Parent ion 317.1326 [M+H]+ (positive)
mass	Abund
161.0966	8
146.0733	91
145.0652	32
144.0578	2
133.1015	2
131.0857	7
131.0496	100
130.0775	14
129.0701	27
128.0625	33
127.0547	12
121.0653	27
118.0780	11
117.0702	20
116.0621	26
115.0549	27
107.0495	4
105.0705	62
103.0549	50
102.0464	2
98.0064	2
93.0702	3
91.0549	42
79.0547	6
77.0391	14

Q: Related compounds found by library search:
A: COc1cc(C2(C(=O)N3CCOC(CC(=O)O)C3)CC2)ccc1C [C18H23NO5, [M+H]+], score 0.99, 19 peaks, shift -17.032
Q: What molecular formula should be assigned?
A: C17H20N2O2S
Q: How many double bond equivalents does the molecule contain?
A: 9
Q: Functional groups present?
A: amide; methoxy; benzene ring; thiazole
Q: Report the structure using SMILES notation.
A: COc1cc(C2(C(=O)N(C)Cc3cscn3)CC2)ccc1C
Q: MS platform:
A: Bruker timsTOF Pro 2
Q: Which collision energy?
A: 60 eV
Q: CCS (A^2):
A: 175.6
